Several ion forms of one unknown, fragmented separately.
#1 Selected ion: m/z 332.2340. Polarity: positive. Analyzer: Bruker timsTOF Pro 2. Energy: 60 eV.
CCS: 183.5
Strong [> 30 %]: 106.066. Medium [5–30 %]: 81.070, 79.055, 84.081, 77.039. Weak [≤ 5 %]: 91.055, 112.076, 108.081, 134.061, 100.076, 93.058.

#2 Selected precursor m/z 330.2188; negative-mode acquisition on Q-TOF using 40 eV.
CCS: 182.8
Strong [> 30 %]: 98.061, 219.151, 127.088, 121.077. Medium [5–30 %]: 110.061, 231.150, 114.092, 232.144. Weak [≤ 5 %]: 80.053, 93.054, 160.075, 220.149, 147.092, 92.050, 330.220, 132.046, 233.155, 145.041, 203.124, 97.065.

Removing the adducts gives 331.2267 from 332.2340 as [M+H]+; 331.2261 from 330.2188 as [M-H]-.
Formula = C19H29N3O2
Fragments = from the [M+H]+ precursor, 106.066 C7H8N+; 84.081 C5H10N+; 81.070 C6H9+; 79.055 C6H7+; 77.039 C6H5+
Smiles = CC(C)CCC(=O)Nc1ccccc1CN1CCCC(C(N)=O)C1
